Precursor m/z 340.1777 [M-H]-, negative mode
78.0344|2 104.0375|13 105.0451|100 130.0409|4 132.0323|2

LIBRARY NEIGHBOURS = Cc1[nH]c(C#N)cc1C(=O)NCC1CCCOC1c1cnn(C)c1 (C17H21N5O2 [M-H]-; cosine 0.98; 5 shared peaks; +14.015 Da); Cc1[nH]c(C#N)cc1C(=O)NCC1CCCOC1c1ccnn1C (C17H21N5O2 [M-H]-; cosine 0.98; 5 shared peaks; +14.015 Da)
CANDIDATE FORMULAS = C18H23N5O2 (-0.6 ppm), C15H27ClF3N3 (+1.2 ppm), C15H29F2NO3S (+4.0 ppm), C18H28FNO2S (+7.3 ppm); 29 CHNOPSFCl formulas within 10 ppm
FORMULA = C18H23N5O2
NAME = 5-cyano-N-{[(2R,3S)-2-(1-ethyl-1H-pyrazol-5-yl)oxan-3-yl]methyl}-2-methyl-1H-pyrrole-3-carboxamide
SMILES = CCn1nccc1C1OCCCC1CNC(=O)c1cc(C#N)[nH]c1C
INSTRUMENT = Bruker timsTOF Pro 2
COLLISION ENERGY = 60 eV
CCS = 187.9
